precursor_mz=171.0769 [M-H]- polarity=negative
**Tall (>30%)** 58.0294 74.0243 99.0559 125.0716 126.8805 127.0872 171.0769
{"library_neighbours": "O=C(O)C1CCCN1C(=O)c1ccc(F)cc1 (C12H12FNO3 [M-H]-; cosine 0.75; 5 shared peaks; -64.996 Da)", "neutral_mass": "172.0848", "formula": "C7H12N2O3", "precursor_ion": "C7H11N2O3-", "fragments": "127.0872 C6H11N2O-, 99.0559 C4H7N2O-, 74.0243 C2H4NO2-", "diagnostic_ions": "74.0243 = glycinate", "rdbe": "3", "np_class": "Amino acids and Peptides; Small peptides", "smiles": "O=C(O)CNC(=O)C1CCCN1", "name": "H-pro-gly-oh", "instrument": "Orbitrap ID-X", "collision_energy": "NCE 30%"}
